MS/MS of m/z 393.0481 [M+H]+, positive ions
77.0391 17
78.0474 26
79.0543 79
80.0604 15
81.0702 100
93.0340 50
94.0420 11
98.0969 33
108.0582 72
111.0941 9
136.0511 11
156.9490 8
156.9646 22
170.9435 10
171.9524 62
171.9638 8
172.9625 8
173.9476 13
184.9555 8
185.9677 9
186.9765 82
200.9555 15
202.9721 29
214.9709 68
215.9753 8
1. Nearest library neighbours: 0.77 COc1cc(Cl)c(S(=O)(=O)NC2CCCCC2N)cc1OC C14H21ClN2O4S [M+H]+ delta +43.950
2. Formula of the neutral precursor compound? C14H21BrN2O4S
3. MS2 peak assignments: 186.9765 C7H8BrO+; 81.0702 C6H9+; 79.0543 C6H7+
4. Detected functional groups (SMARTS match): methoxy, primary amine, sulfonamide, benzene ring, aryl bromide
5. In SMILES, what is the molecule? COc1cc(Br)c(S(=O)(=O)NC2CCCC2CN)cc1OC
6. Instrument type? Bruker timsTOF Pro 2
7. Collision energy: 60 eV
8. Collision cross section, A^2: 182.6
